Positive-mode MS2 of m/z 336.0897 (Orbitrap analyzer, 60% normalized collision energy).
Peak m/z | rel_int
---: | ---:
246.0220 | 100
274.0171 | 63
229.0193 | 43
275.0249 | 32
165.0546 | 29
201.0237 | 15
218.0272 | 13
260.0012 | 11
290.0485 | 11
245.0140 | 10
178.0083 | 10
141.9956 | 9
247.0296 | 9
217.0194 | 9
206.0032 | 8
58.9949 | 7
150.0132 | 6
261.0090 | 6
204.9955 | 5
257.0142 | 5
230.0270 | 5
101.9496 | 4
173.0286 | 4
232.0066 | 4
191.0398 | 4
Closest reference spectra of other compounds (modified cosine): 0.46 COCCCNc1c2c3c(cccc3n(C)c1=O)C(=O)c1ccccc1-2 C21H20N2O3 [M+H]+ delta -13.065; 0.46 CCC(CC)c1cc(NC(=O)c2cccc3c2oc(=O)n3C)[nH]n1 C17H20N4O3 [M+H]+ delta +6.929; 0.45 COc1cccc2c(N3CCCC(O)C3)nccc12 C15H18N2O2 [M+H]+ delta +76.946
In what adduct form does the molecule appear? [M+H]+
Candidate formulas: C9H12ClF2N9O (+0.8 ppm), C16H17NO5S (-1.0 ppm), C15H15FN3O3P (-3.2 ppm), C10H23Cl2N3O3S (-3.9 ppm); 40 CHNOPSFCl formulas within 5 ppm
Write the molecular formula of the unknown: C16H17NO5S
Q: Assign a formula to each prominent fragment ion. 274.0171 C13H8NO4S+; 246.0220 C12H8NO3S+; 229.0193 C12H7NO2S+
Groups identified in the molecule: ester; ketone; methoxy; benzene ring; thiazole
Structure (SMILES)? CCOC(=O)c1nc(C)sc1C(=O)c1ccc(OC)c(OC)c1
Identified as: Ethyl 5-(3,4-dimethoxybenzoyl)-2-methyl-1,3-thiazole-4-carboxylate
